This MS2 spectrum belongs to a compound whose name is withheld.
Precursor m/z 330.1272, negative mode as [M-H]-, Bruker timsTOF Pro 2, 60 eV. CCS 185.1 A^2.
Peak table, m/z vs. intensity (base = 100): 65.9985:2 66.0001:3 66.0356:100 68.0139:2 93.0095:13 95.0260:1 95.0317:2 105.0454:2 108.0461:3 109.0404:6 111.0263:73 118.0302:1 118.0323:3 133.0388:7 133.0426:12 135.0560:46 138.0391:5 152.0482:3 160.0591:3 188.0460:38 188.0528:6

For [M-H]- the neutral molecule weighs 330.1272 + 1.0073 = 331.1345.
formula_candidates=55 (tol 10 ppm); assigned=C17H18FN3O3; error=+3.8 ppm; rdbe=10
Identify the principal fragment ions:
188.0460 C9H6N3O2-, loss of C8H11FO
135.0560 C7H7N2O-, loss of C10H10FNO2
133.0388 C7H5N2O-, loss of C10H12FNO2
111.0263 C6H4FO-, loss of C11H13N3O2
93.0095 C4HN2O-, loss of C13H16FNO2
Candidate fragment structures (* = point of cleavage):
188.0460 *C(*)NC(=O)c1cc(=O)[nH]c(C2CC2)n1
135.0560 *c1cc(=O)[nH]c(C2CC2)n1
133.0388 *c1cc(=O)[nH]c(C2CC2)n1
111.0263 *Oc1ccc(F)cc1*
The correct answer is 2-cyclopropyl-N-[1-(5-fluoro-2-methoxyphenyl)ethyl]-6-oxo-1,6-dihydropyrimidine-4-carboxamide, C17H18FN3O3, SMILES COc1ccc(F)cc1C(C)NC(=O)c1cc(=O)[nH]c(C2CC2)n1.
